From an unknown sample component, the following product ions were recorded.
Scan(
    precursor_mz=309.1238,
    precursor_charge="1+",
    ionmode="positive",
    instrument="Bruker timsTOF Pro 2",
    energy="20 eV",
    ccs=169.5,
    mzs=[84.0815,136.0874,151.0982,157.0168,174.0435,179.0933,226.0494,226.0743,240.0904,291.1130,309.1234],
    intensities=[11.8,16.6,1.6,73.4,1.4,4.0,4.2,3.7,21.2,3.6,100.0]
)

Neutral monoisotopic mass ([M+H]+): 309.1238 - 1.0073 = 308.1165 Da
Considering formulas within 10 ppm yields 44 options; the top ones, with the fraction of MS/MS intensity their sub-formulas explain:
C18H16N2O3 +1.4 ppm, 100%
C10H20N4O5S +3.5 ppm, 97%
C13H17ClN6O +4.2 ppm, 100%
C12H17N6O2P +4.7 ppm, 100%
C11H13FN8O2 +6.4 ppm, 100%
Coverage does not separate C13H17ClN6O from C18H16N2O3; the formula is C13H17ClN6O (+4.2 ppm, RDBE 8).
With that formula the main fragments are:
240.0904 C11H15ClN3O+, loss of C2H3N3
179.0933 C8H11N4O+, loss of C5H7ClN2
157.0168 C6H6ClN2O+, loss of C7H12N4
136.0874 C7H10N3+, loss of C6H8ClN3O
84.0815 C5H10N+, loss of C8H8ClN5O; tetrahydropyridinium (piperidine type)
Output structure Cc1c(Cl)c(C(=O)N2CCCCC2c2nc[nH]n2)nn1C, formula C13H17ClN6O.
Without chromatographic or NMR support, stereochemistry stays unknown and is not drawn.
